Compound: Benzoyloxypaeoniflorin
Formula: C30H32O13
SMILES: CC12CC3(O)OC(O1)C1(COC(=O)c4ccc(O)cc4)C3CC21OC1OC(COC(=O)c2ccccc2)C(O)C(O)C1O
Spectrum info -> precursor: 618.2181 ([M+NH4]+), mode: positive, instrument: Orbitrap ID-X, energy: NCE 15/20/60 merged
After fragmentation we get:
Medium | 81.034 [C5H5O+],95.049 [C6H7O+],151.076 [C9H11O2+],317.101 [C17H17O6+]
Strong | 105.034 [C7H5O+],179.070 [C10H11O3+],249.076 [C13H13O5+],267.086 [C13H15O6+]
